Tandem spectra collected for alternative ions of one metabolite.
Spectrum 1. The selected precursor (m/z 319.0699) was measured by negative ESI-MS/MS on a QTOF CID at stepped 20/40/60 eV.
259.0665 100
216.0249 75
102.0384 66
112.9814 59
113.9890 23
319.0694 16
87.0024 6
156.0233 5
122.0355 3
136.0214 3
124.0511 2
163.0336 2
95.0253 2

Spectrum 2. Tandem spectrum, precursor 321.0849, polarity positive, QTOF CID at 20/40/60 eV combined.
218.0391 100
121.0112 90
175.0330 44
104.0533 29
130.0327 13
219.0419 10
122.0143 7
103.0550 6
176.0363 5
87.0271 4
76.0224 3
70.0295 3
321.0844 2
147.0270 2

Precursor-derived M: 320.0772 from 319.0699 as [M-H]-, 320.0776 from 321.0849 as [M+H]+.
Question: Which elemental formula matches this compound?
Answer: C14H16N4OS2
Question: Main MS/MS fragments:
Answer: from the [M-H]- precursor, 259.0665 C12H11N4OS-, 216.0249 C10H6N3OS-, 113.9890 C3H2N2OS-, 102.0384 C4H8NS-, 87.0024 C2H3N2S-
Question: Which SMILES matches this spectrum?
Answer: O=C(NCc1nnc(-c2ccccc2)s1)N1CCSCC1
